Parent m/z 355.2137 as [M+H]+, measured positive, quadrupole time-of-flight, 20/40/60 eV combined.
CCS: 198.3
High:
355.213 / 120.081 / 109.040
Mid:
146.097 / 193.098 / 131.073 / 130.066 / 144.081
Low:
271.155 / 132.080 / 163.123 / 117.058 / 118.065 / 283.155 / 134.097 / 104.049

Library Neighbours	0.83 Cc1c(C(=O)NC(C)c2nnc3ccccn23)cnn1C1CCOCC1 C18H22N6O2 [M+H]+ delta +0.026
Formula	C20H26N4O2
Fragments	193.098 C10H13N2O2+; 146.097 C10H12N+; 131.073 C9H9N+; 120.081 C8H10N+; 109.040 C5H5N2O+
Groups	amide, pyridine, piperidine, pyrazole
Smiles	Cc1c(C(=O)N2CCCC(c3ccncc3)C2)cnn1C1CCOCC1
